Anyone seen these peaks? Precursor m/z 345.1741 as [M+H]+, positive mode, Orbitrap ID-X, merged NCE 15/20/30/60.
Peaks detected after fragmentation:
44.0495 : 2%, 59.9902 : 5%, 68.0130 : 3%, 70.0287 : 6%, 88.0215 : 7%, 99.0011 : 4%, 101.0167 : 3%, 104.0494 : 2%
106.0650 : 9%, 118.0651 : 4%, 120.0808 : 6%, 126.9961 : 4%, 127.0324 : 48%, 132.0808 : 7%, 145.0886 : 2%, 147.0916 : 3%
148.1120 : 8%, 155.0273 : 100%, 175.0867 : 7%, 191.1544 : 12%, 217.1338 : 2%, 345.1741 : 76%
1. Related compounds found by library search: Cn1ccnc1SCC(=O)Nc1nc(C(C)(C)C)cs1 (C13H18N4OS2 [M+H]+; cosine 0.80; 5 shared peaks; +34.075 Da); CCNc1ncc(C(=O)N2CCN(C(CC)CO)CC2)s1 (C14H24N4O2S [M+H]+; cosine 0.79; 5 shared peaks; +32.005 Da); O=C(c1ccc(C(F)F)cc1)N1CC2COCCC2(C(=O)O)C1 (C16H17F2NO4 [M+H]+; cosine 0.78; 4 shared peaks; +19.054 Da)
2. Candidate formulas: C18H24N4OS (-0.8 ppm), C18H30ClO2P (-1.1 ppm), C13H24F4N4S (+3.0 ppm); 26 CHNOPSFCl formulas within 5 ppm
3. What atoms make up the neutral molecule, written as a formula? C18H24N4OS
4. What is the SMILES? CCNc1ncc(C(=O)N2CCN(c3ccccc3)CC2CC)s1
